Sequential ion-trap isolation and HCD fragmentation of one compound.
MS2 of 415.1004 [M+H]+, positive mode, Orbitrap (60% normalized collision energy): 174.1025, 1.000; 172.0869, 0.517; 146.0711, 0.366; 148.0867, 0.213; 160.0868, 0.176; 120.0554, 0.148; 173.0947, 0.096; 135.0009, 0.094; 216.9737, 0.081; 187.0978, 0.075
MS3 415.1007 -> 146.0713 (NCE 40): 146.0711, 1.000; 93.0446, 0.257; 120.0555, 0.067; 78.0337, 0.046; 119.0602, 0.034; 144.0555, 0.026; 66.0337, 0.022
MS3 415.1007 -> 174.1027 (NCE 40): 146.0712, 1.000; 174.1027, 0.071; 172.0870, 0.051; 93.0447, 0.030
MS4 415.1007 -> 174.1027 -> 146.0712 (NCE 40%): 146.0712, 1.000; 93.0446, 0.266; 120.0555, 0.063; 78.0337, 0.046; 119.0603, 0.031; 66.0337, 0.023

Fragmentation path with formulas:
C18H19N6O2S2+ -(C10H11N3O2S2)-> C8H8N3+
C18H19N6O2S2+ -(C8H7N3O2S2)-> C10H12N3+ -(C2H4)-> C8H8N3+
Question: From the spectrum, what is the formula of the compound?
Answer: C18H18N6O2S2
Question: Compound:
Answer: 4-[(3-{3-ETHYL-3H-IMIDAZO[4,5-B]PYRIDIN-2-YL}PYRROLIDIN-1-YL)SULFONYL]-2,1,3-BENZOTHIADIAZOLE
Question: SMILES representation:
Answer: CCn1c(C2CCN(S(=O)(=O)c3cccc4nsnc34)C2)nc2cccnc21
